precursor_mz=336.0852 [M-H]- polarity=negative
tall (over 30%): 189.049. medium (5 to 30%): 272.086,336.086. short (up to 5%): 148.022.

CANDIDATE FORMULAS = C15H19N3O2S2 (+1.8 ppm), C10H14F3N7OS (-2.3 ppm), C13H21FNO4PS (+3.5 ppm), C12H15N7O3S (-9.6 ppm), C11H23Cl2F2N3S (-9.8 ppm); 82 CHNOPSFCl formulas within 10 ppm
FORMULA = C15H19N3O2S2
NAME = 3-(1-methanesulfinylpropan-2-yl)-1-(4-methyl-5-phenyl-1,3-thiazol-2-yl)urea
SMILES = N(C(=O)NC(C)CS(C)=O)c1nc(C)c(-c2ccccc2)s1
INSTRUMENT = Bruker timsTOF Pro 2
COLLISION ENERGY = 20 eV
CCS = 185.4
